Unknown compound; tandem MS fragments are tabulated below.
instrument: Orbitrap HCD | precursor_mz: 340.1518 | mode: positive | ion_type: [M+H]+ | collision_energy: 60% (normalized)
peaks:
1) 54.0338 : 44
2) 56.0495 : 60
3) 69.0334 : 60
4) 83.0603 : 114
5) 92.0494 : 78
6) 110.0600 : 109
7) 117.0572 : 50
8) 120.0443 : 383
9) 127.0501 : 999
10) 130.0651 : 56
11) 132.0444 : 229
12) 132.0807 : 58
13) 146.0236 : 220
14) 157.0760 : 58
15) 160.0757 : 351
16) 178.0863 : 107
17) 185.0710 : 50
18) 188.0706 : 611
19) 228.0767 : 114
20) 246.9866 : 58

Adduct [M+H]+ -> M = 340.1518 - 1.0073 = 339.1445 Da
26 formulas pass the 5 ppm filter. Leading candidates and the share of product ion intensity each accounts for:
C16H17N7O2 +0.4 ppm, 98%
C13H18FN7O3 -2.9 ppm, 95%
C15H21N3O6 +4.4 ppm, 94%
C14H22N5O3P -4.4 ppm, 95%
Of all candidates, C16H17N7O2 explains the product ions best (+0.4 ppm, RDBE 12).
Which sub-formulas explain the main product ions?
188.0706 C11H10NO2+, loss of C5H8N6
160.0757 C10H10NO+, loss of C6H8N6O
146.0236 C8H4NO2+, loss of C8H14N6
132.0444 C8H6NO+, loss of C8H12N6O
120.0443 C7H6NO+, loss of C9H12N6O
Fragment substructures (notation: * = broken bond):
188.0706 *CCCC(=O)Nc1cccc(C(*)=O)c1
160.0757 *CCCC(=O)Nc1cccc(*)c1
146.0236 *C(=O)Nc1cccc(C(*)=O)c1
132.0444 *CC(=O)Nc1cccc(*)c1
Identified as Cn1ccnc1C(=O)c1cccc(NC(=O)CCCn2cnnn2)c1 (molecular formula C16H17N7O2).
